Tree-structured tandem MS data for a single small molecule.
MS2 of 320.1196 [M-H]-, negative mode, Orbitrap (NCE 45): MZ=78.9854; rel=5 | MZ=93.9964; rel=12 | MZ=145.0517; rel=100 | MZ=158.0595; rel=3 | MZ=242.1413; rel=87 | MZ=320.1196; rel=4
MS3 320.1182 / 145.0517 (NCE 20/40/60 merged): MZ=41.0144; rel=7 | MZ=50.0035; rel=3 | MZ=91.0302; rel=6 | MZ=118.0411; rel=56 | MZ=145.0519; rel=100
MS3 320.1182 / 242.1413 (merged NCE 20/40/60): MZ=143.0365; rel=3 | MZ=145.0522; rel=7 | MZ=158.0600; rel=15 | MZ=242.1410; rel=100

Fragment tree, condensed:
C14H18N5O2S-, minus C7H13NO2S gives C7H5N4-
C14H18N5O2S-, minus CH2O2S gives C13H16N5-
Molecular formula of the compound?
C14H19N5O2S
Resolved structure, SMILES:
CS(=O)(=O)N1CCC(CNc2ncnc3cnccc23)CC1
